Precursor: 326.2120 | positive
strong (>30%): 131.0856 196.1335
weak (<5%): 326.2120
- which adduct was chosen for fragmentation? [M+H]+
- Suggest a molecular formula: C21H27NO2
- Molecule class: Benzenoids / Tetralins
- What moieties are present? alcohol, secondary amine, benzene ring
- Molecular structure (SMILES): C1(NCC(O)COc2ccccc2CC)CCCc2ccccc21
- Instrument: Orbitrap ID-X
- CE: NCE 15%
